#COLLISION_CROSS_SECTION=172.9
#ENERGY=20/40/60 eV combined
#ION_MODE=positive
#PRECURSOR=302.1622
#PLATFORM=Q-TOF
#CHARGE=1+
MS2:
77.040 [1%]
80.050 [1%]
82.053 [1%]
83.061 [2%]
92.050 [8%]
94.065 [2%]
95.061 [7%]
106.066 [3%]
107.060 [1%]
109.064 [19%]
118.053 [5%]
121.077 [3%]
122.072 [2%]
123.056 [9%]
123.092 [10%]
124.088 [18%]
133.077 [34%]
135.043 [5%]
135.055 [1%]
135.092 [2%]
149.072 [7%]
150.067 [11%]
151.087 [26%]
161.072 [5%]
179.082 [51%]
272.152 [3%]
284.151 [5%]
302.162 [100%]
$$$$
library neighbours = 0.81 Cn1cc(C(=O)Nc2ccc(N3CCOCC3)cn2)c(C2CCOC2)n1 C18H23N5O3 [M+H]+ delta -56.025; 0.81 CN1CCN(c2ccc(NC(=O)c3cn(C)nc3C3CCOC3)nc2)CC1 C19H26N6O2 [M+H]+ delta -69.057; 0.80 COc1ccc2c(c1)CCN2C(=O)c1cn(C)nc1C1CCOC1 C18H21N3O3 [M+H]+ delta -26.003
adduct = [M+H]+
candidate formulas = C15H19N5O2 (+3.5 ppm), C11H24FNO7 (+4.1 ppm), C15H27NOS2 (+5.0 ppm), C10H20ClN9 (+6.3 ppm), C14H23NO6 (+7.9 ppm); 22 CHNOPSFCl formulas within 10 ppm
formula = C15H19N5O2
smiles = CNc1ccc(NC(=O)c2cn(C)nc2C2CCOC2)cn1
name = 1-methyl-N-[6-(methylamino)pyridin-3-yl]-3-(oxolan-3-yl)-1H-pyrazole-4-carboxamide
